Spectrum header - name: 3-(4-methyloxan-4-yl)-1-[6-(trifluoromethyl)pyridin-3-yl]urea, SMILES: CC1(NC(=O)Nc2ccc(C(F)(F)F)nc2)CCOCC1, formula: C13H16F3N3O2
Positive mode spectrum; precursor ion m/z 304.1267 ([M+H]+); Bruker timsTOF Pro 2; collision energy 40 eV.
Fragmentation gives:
143.0422,999;163.0484,356 (C6H6F3N2+);169.0216,340;189.0277,294 (C7H4F3N2O+)
